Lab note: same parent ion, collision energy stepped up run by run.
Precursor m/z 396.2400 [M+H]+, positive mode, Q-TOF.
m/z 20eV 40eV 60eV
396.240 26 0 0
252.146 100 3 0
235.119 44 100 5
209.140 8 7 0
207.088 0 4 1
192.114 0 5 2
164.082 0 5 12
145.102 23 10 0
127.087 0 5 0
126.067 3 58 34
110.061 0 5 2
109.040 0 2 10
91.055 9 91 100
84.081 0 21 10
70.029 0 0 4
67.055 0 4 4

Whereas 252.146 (C11H18N5O2+) is the most intense fragment under gentle conditions, 91.055 (C7H7+) prevails under harsh ones.
- Peak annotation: 252.146 C11H18N5O2+, 235.119 C11H15N4O2+, 164.082 C8H10N3O+, 145.102 C11H13+, 126.067 C5H8N3O+, 109.040 C5H5N2O+, 91.055 C7H7+, 84.081 C5H10N+
- From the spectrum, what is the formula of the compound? C22H29N5O2
- SMILES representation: COc1ccnc(NC2CCN(C(=O)NC(c3ccccc3)C3CCC3)CC2)n1
